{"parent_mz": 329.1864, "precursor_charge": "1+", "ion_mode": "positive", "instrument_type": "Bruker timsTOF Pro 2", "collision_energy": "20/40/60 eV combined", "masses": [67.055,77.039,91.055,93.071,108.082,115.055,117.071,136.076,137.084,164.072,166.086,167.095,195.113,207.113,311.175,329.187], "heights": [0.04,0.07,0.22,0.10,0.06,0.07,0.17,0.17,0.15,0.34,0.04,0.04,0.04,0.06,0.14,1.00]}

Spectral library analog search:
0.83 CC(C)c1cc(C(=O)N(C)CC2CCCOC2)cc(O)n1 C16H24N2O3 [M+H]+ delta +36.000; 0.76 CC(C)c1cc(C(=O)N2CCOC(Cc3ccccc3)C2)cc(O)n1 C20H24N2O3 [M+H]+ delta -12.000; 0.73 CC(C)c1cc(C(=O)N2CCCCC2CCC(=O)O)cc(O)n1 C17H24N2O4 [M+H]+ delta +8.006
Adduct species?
[M+H]+
Molecular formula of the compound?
C19H24N2O3
Assigned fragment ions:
311.175 C19H23N2O2+, 164.072 C9H10NO2+, 137.084 C8H11NO+, 136.076 C8H10NO+, 117.071 C9H9+, 93.071 C7H9+, 91.055 C7H7+, 77.039 C6H5+
Losses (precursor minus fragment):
H2O (water) to 311.175
Characteristic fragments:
91.055 = benzyl/tropylium; 77.039 = phenyl
Structure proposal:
c1ccccc1CC(O)CN(C)C(=O)c1cc(O)nc(C(C)C)c1
